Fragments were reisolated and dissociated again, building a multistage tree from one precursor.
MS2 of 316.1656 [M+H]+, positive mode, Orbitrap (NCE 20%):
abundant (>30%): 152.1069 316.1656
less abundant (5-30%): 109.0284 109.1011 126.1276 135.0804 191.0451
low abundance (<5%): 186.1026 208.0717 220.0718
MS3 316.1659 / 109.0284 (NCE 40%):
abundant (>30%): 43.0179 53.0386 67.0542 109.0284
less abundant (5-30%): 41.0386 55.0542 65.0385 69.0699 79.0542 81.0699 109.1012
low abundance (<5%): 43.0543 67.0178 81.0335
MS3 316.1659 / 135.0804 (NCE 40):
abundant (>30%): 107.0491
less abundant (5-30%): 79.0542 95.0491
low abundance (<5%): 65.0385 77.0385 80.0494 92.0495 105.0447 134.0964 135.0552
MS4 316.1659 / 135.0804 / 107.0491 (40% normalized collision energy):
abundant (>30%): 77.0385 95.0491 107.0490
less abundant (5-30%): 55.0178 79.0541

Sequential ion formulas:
C17H22N3O3+, minus C8H11N3O2 gives C9H11O+, minus C2H4 gives C7H7O+
Top-ranked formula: C17H21N3O3
Structure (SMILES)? Cc1occc1-c1cc(NC(=O)N2CC3CCCCC3C2)no1
